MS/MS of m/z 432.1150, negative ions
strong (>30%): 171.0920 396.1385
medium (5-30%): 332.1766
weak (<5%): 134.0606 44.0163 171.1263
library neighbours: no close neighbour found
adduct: [M+Cl]-
candidate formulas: C21H23N3O3S (-1.0 ppm), C16H26F2NO6P (-2.5 ppm), C16H18F3N7O2 (-4.6 ppm); 61 CHNOPSFCl formulas within 5 ppm
formula: C21H23N3O3S
fragments: 396.1385 C21H22N3O3S-; 171.0920 C11H11N2-
neutral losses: ClH (hydrogen chloride) to 396.1385
smiles: CC(=O)c1ccc(S(=O)(=O)NCCn2nc(C)c(-c3ccccc3)c2C)cc1
instrument: Orbitrap ID-X, MSn scans merged into one pseudo-MS2
collision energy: stepped or merged NCE 15/20/40/60
